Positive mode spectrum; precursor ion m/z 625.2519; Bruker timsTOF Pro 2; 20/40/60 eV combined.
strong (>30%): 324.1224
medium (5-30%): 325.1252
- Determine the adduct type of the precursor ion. [2M+Na]+
- Molecular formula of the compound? C17H19NO4
